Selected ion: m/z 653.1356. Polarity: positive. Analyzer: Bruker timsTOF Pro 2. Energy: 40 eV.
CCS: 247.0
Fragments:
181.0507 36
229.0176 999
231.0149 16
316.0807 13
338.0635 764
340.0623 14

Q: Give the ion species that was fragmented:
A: [2M+Na]+
Q: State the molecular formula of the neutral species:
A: C17H14FNO2S
